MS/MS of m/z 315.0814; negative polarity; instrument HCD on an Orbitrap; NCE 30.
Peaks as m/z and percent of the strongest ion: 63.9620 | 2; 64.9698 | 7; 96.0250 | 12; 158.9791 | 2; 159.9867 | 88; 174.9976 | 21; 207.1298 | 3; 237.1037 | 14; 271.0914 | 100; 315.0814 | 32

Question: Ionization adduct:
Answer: [M-H]-
Question: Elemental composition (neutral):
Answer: C13H17FN2O4S
Question: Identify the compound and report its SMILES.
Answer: CCC1(C(=O)O)CCN(S(=O)(=O)c2cncc(F)c2)CC1
